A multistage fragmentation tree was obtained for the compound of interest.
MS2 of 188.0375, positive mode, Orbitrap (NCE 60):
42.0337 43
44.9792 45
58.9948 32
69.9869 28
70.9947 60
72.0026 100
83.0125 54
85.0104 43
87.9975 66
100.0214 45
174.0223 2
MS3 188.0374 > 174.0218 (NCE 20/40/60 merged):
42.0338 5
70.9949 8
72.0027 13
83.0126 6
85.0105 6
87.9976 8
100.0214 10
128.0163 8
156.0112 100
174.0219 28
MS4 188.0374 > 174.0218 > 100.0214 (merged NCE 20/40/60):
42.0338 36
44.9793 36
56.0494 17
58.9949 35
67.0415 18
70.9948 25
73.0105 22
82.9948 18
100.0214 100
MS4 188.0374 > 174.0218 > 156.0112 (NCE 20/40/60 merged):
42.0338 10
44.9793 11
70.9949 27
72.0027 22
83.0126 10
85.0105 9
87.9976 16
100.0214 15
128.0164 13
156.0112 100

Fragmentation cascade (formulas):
C7H10NO3S+ -(CH2)-> C6H8NO3S+ -(C2H2O3)-> C4H6NS+
C7H10NO3S+ -(CH2)-> C6H8NO3S+ -(H2O)-> C6H6NO2S+
1. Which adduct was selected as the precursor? [M+H]+
2. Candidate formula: C7H9NO3S
3. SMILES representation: c1(C(=O)O)sc(COC)nc1C
